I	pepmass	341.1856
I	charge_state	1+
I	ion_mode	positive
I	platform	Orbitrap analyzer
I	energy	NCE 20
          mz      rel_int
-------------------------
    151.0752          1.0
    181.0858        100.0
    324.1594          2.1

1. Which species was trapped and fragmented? [M+H]+
2. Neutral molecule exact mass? 340.1787
3. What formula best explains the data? C20H24N2O3
4. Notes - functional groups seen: methoxy, secondary amine, benzene ring, indole
5. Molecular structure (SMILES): c1[nH]c2ccccc2c1CCNCc1cc(OC)c(OC)cc1OC
